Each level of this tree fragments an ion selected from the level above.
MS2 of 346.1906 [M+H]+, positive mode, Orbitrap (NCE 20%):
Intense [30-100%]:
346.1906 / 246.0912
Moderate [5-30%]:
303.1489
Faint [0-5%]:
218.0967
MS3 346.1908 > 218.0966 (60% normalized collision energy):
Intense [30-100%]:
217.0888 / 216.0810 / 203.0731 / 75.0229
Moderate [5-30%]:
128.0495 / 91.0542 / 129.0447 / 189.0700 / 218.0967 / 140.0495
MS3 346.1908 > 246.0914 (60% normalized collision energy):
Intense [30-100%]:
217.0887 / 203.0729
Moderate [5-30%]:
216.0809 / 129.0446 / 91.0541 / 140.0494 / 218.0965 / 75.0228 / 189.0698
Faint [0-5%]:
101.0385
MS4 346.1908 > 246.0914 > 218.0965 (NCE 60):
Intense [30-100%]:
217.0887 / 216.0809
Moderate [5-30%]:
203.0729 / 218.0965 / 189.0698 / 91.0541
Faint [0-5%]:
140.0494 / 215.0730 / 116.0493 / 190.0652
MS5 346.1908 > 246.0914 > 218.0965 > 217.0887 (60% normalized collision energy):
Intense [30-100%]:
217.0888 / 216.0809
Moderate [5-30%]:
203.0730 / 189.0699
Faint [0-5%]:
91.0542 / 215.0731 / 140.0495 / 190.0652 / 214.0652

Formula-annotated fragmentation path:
C22H24N3O+ -(C6H12N2O)-> C16H12N+
C22H24N3O+ -(C5H12N2)-> C17H12NO+ -(CO)-> C16H12N+ -(H)-> C16H11N+
{"formula": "C22H23N3O", "smiles": "Cc1cccc(-c2cc(C(=O)N3CCN(C)CC3)c3ccccc3n2)c1"}
